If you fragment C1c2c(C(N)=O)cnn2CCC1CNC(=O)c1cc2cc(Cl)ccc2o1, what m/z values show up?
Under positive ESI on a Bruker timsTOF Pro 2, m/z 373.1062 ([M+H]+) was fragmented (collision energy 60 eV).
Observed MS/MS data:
TALL [> 30 %]: 161.0720, 178.9905 [C9H4ClO2+], 302.0931 [C18H12N3O2+], 310.0390 [C16H9ClN3O2+]. MEDIUM [5–30 %]: 106.0661 [C7H8N+], 123.0004 [C7H4Cl+], 247.0724, 275.0705.
